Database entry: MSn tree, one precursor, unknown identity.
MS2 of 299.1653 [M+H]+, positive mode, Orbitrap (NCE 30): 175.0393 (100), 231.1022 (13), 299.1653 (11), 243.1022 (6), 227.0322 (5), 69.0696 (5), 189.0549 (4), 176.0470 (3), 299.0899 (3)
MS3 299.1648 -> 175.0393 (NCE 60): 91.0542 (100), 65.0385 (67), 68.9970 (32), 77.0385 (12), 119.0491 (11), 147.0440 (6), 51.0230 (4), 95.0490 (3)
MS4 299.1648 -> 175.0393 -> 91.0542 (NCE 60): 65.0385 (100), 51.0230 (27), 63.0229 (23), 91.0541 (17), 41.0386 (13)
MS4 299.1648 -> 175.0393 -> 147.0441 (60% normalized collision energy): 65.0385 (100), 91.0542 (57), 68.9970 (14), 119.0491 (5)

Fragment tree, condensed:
C19H23O3+ -(C9H16)-> C10H7O3+ -(CO)-> C9H7O2+
{"formula": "C19H22O3", "smiles": "CC(C)=CCCC(C)=CCc1cc2ccc(=O)oc2cc1O", "name": "Ostruthin", "main_family": "Apiaceae"}
